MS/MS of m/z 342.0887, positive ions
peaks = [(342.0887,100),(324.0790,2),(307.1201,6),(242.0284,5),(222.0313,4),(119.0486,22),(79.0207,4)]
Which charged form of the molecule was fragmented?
[M+H]+
Which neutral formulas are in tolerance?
C19H16ClNO3 (-1.3 ppm), C10H18ClFN5O3P (-1.6 ppm), C12H15F4N3O2S (-2.0 ppm), C18H8FN7 (-3.2 ppm), C18H13F2N3S (+4.7 ppm); 44 CHNOPSFCl formulas within 5 ppm
What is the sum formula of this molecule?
C19H16ClNO3
Elemental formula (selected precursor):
C19H17ClNO3+
Which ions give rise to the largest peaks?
307.1201 C19H17NO3+; 222.0313 C11H9ClNO2+; 119.0486 C8H7O+
Canonical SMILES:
Cc1cccc(C(=O)Nc2ccc(-c3ccc(CO)o3)c(Cl)c2)c1
Which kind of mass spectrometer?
Orbitrap ID-X
Which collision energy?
NCE 20
